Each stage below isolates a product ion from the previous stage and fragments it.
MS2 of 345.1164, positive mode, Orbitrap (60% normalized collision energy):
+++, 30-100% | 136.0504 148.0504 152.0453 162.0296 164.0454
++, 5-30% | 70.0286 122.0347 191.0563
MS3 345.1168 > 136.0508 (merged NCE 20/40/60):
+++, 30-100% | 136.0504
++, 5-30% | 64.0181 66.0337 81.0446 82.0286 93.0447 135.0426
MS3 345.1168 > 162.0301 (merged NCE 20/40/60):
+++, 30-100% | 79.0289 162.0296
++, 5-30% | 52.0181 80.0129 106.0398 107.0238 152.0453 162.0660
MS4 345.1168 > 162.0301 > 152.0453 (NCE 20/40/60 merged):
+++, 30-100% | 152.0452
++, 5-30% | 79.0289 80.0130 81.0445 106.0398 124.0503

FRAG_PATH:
C14H16F3N4O3+ -(C8H10F3NO2)-> C6H6N3O+
C14H16F3N4O3+ -(C7H12F3NO)-> C7H4N3O2+
adduct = [M+H]+
formula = C14H15F3N4O3
smiles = O=C(c1cnc2[nH]c(=O)[nH]c2c1)N1CC(C(F)(F)F)OC(C)(C)C1
